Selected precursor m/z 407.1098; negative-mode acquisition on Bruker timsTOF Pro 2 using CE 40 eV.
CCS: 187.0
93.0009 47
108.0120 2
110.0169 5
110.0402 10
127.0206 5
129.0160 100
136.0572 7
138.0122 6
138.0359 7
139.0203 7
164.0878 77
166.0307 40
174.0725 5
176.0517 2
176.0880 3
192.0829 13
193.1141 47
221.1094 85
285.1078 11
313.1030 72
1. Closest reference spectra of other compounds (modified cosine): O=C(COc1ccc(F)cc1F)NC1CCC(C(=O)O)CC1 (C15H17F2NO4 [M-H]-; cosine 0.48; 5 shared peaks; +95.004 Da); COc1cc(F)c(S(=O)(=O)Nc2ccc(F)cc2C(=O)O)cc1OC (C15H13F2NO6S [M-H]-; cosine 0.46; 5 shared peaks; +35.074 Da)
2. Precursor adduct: [M+HCOO]-
3. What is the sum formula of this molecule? C15H20F2N2O4S
4. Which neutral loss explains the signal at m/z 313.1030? C2H3FO3
5. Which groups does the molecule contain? amide, sulfonamide, benzene ring, piperidine, aryl fluoride
6. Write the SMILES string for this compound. CCS(=O)(=O)N1CCC(NC(=O)COc2ccc(F)cc2F)CC1
